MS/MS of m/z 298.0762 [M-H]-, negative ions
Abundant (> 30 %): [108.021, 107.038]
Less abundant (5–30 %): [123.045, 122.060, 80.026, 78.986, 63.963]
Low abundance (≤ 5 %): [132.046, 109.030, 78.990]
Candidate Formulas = C13H15ClFN3O2 (-0.7 ppm), C13H17NO5S (+2.5 ppm), C9H16F2N3O4P (-3.9 ppm), C12H18N3O2PS (-7.5 ppm); 37 CHNOPSFCl formulas within 10 ppm
Formula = C13H17NO5S
Rdbe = 6
Smiles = COc1cccc(OCC(=O)NC2CCS(=O)(=O)C2)c1
Instrument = Bruker timsTOF Pro 2
Collision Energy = 60 eV
Ccs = 168.2
